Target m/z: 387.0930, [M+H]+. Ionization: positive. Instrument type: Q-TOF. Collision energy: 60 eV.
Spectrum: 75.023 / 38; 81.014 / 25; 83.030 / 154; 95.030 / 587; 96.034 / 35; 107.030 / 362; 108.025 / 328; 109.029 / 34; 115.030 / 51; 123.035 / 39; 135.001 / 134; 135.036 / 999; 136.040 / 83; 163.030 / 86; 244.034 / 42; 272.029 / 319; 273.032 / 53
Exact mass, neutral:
386.0849
Identify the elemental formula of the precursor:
C18H16FN4O3S+
Key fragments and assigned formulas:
272.029 C13H7FN3OS+; 244.034 C12H7FN3S+; 135.001 C6H3N2S+; 95.030 C6H4F+; 75.023 C6H3+
Fragment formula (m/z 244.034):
C12H7FN3S+
Which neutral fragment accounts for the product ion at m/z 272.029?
C5H9NO2
Neutral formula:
C18H15FN4O3S
double_bond_equivalents:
13
Please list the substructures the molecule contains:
carboxylic acid, amide, benzene ring, pyrrolidine, thiophene, aryl fluoride
Report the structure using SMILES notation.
c1ccc(-n2nc(C(=O)N3CCCC3C(=O)O)nc2-c2cccs2)cc1F
